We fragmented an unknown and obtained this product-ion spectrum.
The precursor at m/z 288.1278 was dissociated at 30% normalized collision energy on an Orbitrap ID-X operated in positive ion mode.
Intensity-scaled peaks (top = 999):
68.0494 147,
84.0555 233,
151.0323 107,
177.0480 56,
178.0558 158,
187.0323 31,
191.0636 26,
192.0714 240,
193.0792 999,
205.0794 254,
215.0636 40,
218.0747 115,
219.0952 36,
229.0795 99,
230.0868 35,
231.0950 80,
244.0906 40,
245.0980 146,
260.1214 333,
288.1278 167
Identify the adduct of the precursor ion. [M+H]+. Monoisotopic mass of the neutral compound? 287.1205. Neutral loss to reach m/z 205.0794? C3H5N3. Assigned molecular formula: C14H17N5S. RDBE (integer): 9. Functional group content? aniline nitrogen, benzene ring, thiazole. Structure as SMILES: s1c(C(C)C)nc2ccc(NCc3cnnn3C)cc12.
